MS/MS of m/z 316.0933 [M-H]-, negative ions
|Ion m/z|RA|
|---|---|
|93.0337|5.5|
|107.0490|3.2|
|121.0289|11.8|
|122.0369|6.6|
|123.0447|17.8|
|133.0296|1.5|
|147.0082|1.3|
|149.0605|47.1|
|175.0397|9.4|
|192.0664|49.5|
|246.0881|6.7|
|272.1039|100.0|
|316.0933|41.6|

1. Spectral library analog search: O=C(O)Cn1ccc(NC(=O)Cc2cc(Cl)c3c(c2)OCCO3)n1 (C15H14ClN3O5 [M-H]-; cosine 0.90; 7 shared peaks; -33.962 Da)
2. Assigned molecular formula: C15H15N3O5
3. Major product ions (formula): 272.1039 C14H14N3O3-, 246.0881 C12H12N3O3-, 192.0664 C10H10NO3-, 175.0397 C10H7O3-, 149.0605 C9H9O2-, 123.0447 C7H7O2-, 122.0369 C5H4N3O-, 121.0289 C7H5O2-
4. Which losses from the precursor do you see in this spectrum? CO2 (carbon dioxide) to 272.1039
5. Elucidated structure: c12ccc(CC(=O)Nc3ccn(CC(=O)O)n3)cc1OCCO2
6. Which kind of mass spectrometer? Bruker timsTOF Pro 2
7. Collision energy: stepped 20/40/60 eV
8. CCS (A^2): 179.0
